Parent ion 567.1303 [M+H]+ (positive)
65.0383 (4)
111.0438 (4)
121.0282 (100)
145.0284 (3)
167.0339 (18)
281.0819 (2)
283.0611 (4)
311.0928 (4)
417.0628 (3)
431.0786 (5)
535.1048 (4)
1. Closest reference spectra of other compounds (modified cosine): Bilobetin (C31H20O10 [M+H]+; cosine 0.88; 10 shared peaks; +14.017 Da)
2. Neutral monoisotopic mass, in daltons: 566.1213
3. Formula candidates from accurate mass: C27H24F5N2O2PS (+2.5 ppm), C32H22O10 (+3.0 ppm), C18H23FN6O14 (-4.6 ppm), C14H34Cl2FN6O8PS (-4.8 ppm); 408 CHNOPSFCl formulas within 5 ppm
4. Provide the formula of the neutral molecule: C32H22O10
5. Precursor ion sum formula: C32H23O10+
6. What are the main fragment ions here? 535.1048 C31H19O9+, 431.0786 C24H15O8+, 283.0611 C16H11O5+, 145.0284 C9H5O2+, 65.0383 C5H5+
7. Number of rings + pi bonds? 22
8. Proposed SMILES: COc1cc(O)c2c(=O)cc(-c3ccc(OC)c(-c4c(O)cc(O)c5c(=O)cc(-c6ccc(O)cc6)oc45)c3)oc2c1
9. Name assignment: Ginkgetin
10. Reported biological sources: Ginkgo biloba, Taxus cuspidata, among others
11. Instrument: Orbitrap ID-X
12. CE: 60% (normalized)
